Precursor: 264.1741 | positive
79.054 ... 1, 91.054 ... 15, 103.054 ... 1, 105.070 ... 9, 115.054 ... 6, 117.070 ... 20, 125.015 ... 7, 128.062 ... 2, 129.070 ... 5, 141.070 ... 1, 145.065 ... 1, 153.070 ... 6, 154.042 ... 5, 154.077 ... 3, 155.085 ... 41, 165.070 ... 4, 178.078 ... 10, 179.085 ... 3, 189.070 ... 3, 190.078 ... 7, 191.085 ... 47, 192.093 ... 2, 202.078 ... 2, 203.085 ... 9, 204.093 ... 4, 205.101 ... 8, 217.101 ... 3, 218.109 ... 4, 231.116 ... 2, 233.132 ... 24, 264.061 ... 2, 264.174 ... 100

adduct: [M+H]+
formula: C19H21N
rdbe: 10
class: Benzenoids / Dibenzocycloheptenes
smiles: C(CCC1c2ccccc2C=Cc2ccccc21)NC
name: protriptyline
instrument: Orbitrap ID-X
collision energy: NCE 20/30/60 merged
